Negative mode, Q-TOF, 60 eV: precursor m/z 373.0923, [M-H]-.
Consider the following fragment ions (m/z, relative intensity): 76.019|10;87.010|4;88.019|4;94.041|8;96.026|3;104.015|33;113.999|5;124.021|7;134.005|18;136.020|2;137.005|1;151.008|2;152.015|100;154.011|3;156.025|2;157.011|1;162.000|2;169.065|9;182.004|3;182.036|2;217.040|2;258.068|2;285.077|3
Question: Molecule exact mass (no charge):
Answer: 374.0991
Question: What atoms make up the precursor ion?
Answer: C18H12F3N4O2-
Question: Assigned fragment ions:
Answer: 152.015 C7H3FNO2-; 134.005 C7HFNO-; 124.021 C6H3FNO-; 104.015 C6H2NO-; 94.041 C4H4N3-
Question: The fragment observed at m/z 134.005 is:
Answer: C7HFNO-
Question: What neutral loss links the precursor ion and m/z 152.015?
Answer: C11H9F2N3
Question: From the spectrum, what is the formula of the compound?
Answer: C18H13F3N4O2
Question: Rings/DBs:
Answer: 13
Question: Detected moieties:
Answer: amide; aniline nitrogen; benzene ring; pyrimidine; aryl fluoride
Question: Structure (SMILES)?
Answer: O=C(Nc1ccc(OC(F)F)c(F)c1)c1cccc(Nc2ncccn2)c1
Question: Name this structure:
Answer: N-[4-(difluoromethoxy)-3-fluorophenyl]-3-[(pyrimidin-2-yl)amino]benzamide
